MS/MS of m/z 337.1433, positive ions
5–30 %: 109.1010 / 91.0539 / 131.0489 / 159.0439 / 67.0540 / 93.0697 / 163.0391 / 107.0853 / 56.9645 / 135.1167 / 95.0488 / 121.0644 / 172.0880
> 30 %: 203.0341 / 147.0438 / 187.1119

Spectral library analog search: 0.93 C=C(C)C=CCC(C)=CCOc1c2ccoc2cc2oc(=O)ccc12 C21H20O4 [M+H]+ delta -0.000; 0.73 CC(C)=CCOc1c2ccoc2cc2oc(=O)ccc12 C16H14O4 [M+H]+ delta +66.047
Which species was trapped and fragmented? [M+H-H2O]+
Formula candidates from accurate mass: C21H22O5 (-0.4 ppm), C15H23N4O4P (+2.5 ppm), C14H20ClFN8 (-5.0 ppm); 34 CHNOPSFCl formulas within 5 ppm
Which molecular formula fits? C21H22O5
Structural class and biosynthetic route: Shikimates and Phenylpropanoids; Coumarins; Furocoumarins
Which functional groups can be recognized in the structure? alcohol; benzene ring; furan
Translate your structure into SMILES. CC(C)=CC(O)CC(C)=CCOc1c2ccoc2cc2oc(=O)ccc12
What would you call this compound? Notopterol
Usual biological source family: Apiaceae
Instrument: Orbitrap ID-X
Collision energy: merged NCE 15/20/60
